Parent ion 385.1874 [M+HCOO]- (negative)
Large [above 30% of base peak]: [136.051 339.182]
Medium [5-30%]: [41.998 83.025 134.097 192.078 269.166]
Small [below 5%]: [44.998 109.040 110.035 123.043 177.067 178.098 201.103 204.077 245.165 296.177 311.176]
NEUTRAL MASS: 340.1899
FORMULA: C19H24N4O2
PRECURSOR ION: C20H25N4O4-
FRAGMENTS: 339.182 C19H23N4O2-, 201.103 C12H13N2O-, 192.078 C9H10N3O2-, 177.067 C9H9N2O2-, 136.051 C6H6N3O-, 134.097 C9H12N-, 41.998 CNO-
NEUTRAL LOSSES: CH2O2 (formic acid from the adduct) to 339.182
SMILES: CC(C)c1cccc(NC(=O)C2CCCN(c3cn[nH]c(=O)c3)C2)c1
NAME: 1-(6-OXO-1,6-DIHYDROPYRIDAZIN-4-YL)-N-[3-(PROPAN-2-YL)PHENYL]PIPERIDINE-3-CARBOXAMIDE
INSTRUMENT: Orbitrap ID-X, MSn scans merged into one pseudo-MS2
COLLISION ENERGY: NCE 15/20/40/60 merged
